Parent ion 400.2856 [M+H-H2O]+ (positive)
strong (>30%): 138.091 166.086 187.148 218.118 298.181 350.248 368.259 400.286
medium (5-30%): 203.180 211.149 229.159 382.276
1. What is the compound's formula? C25H39NO4
2. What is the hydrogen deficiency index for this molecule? 7
3. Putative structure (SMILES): C(C(C)C)C1NC(=O)C23C(=O)CC(OC)C(O)CCCC(C)=CC2C=C(C)C(C)C13
4. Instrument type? Orbitrap ID-X
5. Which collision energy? NCE 15%
